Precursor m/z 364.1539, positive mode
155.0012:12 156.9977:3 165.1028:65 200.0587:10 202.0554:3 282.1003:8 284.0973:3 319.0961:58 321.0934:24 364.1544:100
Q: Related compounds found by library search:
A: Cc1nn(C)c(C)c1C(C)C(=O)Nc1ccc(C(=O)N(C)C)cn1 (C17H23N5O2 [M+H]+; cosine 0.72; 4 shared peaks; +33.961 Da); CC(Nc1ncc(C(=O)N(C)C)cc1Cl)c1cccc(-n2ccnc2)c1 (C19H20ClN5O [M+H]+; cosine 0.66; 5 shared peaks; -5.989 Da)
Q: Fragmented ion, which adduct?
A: [M+H]+
Q: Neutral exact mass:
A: 363.1462
Q: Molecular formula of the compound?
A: C17H22ClN5O2
Q: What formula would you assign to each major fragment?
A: 319.0961 C15H16ClN4O2+; 282.1003 C13H17ClN3O2+; 200.0587 C8H11ClN3O+; 165.1028 C9H13N2O+; 155.0012 C6H4ClN2O+
Q: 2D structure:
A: CN(C)C(=O)c1cnc(NC2CCCOC2c2cnn(C)c2)c(Cl)c1
Q: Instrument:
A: Bruker timsTOF Pro 2
Q: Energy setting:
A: 20 eV
Q: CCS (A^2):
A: 178.4
